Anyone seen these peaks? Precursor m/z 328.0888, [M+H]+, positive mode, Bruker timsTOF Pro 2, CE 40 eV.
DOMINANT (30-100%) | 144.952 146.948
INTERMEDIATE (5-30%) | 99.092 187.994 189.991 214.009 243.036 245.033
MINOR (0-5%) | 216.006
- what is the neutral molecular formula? C14H18ClN3O2S
- Annotation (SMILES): O=C(CN1CCN(C(=O)c2ccc(Cl)s2)CC1)NC1CC1
